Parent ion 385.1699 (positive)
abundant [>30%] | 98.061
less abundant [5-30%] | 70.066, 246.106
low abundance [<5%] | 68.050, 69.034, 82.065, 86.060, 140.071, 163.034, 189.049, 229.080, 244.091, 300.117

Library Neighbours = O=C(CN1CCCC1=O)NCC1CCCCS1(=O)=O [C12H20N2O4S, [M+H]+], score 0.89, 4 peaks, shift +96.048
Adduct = [M+H]+
Formula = C20H24N4O2S
Precursor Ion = C20H25N4O2S+
Fragments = 246.106 C13H16N3S+, 229.080 C13H13N2S+, 98.061 C5H8NO+, 70.066 C4H8N+, 69.034 C4H5O+
Smiles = O=C1CCCN1CCC(=O)N1CCC(c2nc(-c3ccncc3)cs2)CC1
Name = 1-(3-oxo-3-{4-[4-(pyridin-4-yl)-1,3-thiazol-2-yl]piperidin-1-yl}propyl)pyrrolidin-2-one
Instrument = Bruker timsTOF Pro 2
Collision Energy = 60 eV
Ccs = 186.4
